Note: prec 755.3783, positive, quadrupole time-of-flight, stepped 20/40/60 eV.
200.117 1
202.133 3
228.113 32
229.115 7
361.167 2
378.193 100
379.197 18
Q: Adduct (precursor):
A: [2M+H]+
Q: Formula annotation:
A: C21H23N5O2
Q: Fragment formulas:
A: 378.193 C21H24N5O2+, 228.113 C13H14N3O+, 202.133 C12H16N3+
Q: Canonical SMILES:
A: NC(=O)c1ccc(CNC(=O)N2CCC(c3nc4ccccc4[nH]3)CC2)cc1
Q: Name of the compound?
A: 4-(1H-1,3-benzodiazol-2-yl)-N-[(4-carbamoylphenyl)methyl]piperidine-1-carboxamide
